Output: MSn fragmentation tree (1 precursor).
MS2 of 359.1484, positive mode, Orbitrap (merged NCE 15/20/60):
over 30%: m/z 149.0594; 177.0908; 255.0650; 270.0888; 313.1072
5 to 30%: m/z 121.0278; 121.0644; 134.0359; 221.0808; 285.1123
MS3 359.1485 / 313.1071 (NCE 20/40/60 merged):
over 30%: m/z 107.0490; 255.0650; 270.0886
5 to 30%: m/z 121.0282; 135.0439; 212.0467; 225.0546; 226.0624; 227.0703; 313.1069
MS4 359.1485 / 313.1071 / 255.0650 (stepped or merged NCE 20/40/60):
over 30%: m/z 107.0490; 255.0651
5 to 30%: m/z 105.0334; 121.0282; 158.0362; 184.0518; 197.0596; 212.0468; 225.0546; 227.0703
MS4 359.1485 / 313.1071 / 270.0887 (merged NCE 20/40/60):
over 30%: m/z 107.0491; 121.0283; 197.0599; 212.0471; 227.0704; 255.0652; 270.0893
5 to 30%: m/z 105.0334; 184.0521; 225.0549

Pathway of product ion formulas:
C20H23O6+, minus C2H6O gives C18H17O5+, minus C3H6O gives C15H11O4+
C20H23O6+, minus C2H6O gives C18H17O5+, minus C2H3O gives C16H14O4+
- Adduct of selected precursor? [M+H-H2O]+
- What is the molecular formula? C20H24O7
- What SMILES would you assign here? CCOC(=O)C(Oc1ccccc1OC)C(O)c1ccc(OC)c(OC)c1
